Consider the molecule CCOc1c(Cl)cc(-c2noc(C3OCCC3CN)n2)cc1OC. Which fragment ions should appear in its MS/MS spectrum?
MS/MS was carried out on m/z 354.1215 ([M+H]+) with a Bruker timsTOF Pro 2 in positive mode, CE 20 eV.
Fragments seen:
strong (>30%): 128.071 227.059 [C10H12ClN2O2+]
medium (5-30%): 100.076 [C5H10NO+] 199.028 [C8H8ClN2O2+] 239.059 [C11H12ClN2O2+] 337.095 [C16H18ClN2O4+] 354.122 [C16H21ClN3O4+]
weak (<5%): 71.050 [C4H7O+]
Ion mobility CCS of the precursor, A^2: 191.8
